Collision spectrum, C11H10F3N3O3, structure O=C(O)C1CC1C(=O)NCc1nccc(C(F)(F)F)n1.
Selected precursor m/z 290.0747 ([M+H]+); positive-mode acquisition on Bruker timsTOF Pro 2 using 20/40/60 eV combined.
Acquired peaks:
Strong (above 30% of base peak)	113.024, 178.059, 272.064
Medium (5-30%)	95.013, 114.015, 134.021, 141.026, 149.032, 161.033, 176.043, 226.059
Weak (below 5%)	107.011, 129.026, 131.042, 158.053, 204.038, 218.054, 290.075
